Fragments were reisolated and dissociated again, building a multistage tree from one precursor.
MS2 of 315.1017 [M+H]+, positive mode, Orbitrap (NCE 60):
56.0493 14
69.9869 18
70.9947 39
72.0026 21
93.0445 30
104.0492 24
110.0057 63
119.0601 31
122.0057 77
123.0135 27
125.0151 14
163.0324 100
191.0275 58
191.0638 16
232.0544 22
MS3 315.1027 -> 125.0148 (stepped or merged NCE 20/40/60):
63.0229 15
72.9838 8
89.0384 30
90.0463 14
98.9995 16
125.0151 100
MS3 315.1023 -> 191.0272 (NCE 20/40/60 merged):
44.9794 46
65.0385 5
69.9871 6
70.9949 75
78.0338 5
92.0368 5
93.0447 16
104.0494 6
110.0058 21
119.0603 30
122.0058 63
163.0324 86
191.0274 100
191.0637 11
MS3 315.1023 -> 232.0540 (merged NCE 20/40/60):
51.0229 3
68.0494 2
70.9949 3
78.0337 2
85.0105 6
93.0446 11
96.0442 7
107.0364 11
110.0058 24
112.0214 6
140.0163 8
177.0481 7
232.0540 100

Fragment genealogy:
C14H15N6OS+ -(C5H8N4)-> C9H7N2OS+
C14H15N6OS+ -(C3H5N3)-> C11H10N3OS+
Formula: C14H14N6OS
Smiles: Cc1nc(-n2cccc2)sc1C(=O)N1CC(n2ccnn2)C1
